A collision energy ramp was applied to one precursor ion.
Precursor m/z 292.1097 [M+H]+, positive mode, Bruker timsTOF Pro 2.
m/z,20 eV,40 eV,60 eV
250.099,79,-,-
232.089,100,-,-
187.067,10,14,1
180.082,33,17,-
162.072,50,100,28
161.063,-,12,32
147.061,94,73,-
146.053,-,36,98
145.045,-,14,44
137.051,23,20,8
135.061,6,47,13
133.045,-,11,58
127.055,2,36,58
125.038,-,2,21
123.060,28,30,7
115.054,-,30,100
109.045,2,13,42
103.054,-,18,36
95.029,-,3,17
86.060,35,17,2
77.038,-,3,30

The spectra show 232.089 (C12H11FN3O+) as the strongest signal at low energy, with 115.054 (C9H7+) taking its place at high energy.
What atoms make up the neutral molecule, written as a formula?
C14H14FN3O3
Give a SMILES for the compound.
Cc1nc(C(=O)N2CC(O)CC2c2ccc(F)cc2)no1
